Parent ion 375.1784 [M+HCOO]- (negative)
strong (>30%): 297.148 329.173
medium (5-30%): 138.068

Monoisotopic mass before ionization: 330.1804. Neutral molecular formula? C16H22N6O2. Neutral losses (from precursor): CH2O2 (formic acid from the adduct) to 329.173. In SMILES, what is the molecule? CCn1cc(C(=O)NCC2CC(OC)CN2c2ccncn2)cn1. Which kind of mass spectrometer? Bruker timsTOF Pro 2. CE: 20/40/60 eV combined. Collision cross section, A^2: 191.9.
